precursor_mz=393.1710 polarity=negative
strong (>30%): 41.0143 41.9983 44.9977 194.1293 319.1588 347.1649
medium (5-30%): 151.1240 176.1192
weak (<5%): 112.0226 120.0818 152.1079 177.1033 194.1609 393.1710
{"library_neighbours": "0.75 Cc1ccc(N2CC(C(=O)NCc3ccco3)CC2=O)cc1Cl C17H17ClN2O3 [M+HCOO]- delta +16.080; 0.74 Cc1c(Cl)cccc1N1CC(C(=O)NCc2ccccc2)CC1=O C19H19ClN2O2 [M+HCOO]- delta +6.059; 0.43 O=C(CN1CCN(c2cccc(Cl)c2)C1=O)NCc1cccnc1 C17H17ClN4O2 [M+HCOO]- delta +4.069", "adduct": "[M+HCOO]-", "formula": "C16H24N6OS", "neutral_losses": "CH2O2 (formic acid from the adduct) to 347.1649", "smiles": "Cc1csc(CCNC(=O)CC2(Cn3cnnn3)CCCCC2)n1", "instrument": "Orbitrap ID-X, MSn scans merged into one pseudo-MS2", "collision_energy": "stepped or merged NCE 15/20/40/60"}
